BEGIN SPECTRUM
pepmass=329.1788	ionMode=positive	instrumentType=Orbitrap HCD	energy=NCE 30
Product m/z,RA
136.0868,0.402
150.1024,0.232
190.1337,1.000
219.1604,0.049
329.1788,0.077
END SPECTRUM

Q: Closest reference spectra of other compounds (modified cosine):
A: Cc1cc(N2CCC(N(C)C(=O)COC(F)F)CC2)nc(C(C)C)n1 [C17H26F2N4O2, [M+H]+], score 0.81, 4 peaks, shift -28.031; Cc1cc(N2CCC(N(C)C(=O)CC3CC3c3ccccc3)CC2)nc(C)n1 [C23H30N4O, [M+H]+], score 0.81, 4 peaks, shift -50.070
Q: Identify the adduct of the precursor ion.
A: [M+H]+
Q: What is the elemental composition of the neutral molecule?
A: C18H24N4S
Q: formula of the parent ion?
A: C18H25N4S+
Q: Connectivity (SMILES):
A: s1ccc2c1CCN(C1CCN(c3nc(C)cc(C)n3)CC1)C2
